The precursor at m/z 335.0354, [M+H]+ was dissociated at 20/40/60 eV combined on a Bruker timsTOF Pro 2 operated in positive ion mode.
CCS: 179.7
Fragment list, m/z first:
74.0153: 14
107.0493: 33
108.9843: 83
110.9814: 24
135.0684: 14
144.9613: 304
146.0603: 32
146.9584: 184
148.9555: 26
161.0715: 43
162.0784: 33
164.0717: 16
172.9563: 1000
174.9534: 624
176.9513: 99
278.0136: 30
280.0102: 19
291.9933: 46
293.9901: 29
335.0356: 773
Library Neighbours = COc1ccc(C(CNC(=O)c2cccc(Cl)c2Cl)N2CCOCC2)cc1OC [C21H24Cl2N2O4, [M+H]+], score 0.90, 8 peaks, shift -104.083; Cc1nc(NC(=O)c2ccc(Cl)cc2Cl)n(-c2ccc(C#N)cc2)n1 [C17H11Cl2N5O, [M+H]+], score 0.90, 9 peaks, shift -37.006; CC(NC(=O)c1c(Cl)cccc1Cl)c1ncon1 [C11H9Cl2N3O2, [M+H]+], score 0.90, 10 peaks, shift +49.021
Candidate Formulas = C7H14Cl2FN6O2P (+1.3 ppm), C16H12Cl2N2O2 (+1.6 ppm), C19H10O4S (-5.6 ppm); 122 CHNOPSFCl formulas within 10 ppm
Formula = C16H12Cl2N2O2
Fragments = 172.9563 C7H3Cl2O+, 144.9613 C6H3Cl2+, 108.9843 C6H2Cl+
Smiles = CN1Cc2ccc(NC(=O)c3ccc(Cl)cc3Cl)cc2C1=O
Name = 2,4-dichloro-N-(2-methyl-3-oxo-2,3-dihydro-1H-isoindol-5-yl)benzamide
